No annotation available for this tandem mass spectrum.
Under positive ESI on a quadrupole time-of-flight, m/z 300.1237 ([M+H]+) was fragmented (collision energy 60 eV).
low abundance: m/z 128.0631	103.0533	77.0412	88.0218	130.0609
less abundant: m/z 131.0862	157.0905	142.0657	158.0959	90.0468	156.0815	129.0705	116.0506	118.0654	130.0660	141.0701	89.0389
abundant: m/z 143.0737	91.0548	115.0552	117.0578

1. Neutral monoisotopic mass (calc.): 299.1158
2. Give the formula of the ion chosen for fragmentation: C17H18NO4+
3. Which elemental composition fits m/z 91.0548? C7H7+
4. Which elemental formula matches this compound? C17H17NO4
5. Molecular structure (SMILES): CC(C)(C#N)c1ccccc1COc1coc(CO)cc1=O
